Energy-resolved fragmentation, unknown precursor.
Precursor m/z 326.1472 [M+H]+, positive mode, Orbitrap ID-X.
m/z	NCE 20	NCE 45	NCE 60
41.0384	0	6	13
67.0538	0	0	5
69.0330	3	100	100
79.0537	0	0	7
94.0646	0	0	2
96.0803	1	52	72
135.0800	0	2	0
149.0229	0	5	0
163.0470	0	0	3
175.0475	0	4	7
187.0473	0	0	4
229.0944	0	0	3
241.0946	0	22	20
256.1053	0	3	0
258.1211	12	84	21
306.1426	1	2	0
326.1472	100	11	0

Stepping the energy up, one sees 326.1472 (C16H19F3N3O+) lose its lead to 69.0330 (C4H5O+).
fragments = 258.1211 C12H15F3N3+, 241.0946 C12H12F3N2+, 96.0803 C6H10N+, 69.0330 C4H5O+, 41.0384 C3H5+
formula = C16H18F3N3O
smiles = O=C(C1CC1)N1CCC2CN(c3ccc(C(F)(F)F)cn3)CC21
